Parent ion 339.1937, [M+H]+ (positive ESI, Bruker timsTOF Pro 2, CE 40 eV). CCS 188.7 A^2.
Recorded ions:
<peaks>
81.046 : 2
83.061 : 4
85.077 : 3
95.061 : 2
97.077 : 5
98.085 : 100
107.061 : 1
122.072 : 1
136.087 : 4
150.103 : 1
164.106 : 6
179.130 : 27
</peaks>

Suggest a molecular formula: C18H22N6O. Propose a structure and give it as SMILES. c1(CN2CCN(Cc3nc(-c4ccc(C)cc4)no3)CC2)ccn[nH]1.
